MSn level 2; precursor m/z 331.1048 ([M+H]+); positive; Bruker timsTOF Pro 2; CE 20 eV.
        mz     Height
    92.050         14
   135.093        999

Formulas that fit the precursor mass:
C16H18N4S2 (+0.7 ppm), C8H20ClN6O4P (+0.9 ppm), C13H25ClFO2PS (-3.1 ppm), C16H21ClFO2P (+7.1 ppm); 73 CHNOPSFCl formulas within 10 ppm
Deduce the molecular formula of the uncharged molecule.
C16H18N4S2
Main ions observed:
135.093 C8H11N2+
Output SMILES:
CN(C)c1ncccc1CNCc1csc(-c2cccs2)n1
